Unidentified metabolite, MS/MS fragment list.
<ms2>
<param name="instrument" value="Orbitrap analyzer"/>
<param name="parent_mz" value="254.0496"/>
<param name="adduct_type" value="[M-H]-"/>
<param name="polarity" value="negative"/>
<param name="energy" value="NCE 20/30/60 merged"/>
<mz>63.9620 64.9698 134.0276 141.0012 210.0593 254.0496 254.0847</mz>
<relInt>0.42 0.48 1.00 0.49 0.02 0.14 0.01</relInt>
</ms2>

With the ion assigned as [M-H]-, the free molecule has mass 254.0496 + 1.0073 = 255.0569.
Got 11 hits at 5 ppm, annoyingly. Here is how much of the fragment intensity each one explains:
C11H13NO4S +1.4 ppm, 100%
C8H14FNO5S -3.1 ppm, 100%
C6H14ClN5O2S +4.7 ppm, 99%
Tied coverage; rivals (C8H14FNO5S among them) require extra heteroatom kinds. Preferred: C11H13NO4S, +1.4 ppm, RDBE 6.
Key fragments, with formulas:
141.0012 C6H5O2S-, loss of C5H7NO2
134.0276 C4H8NO2S-, loss of C7H4O2
64.9698 HO2S-, loss of C11H11NO2
63.9620 O2S-, loss of C11H12NO2
The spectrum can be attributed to 3-[methyl(prop-2-en-1-yl)sulfamoyl]benzoic acid, C11H13NO4S, C=CCN(C)S(=O)(=O)c1cccc(C(=O)O)c1.
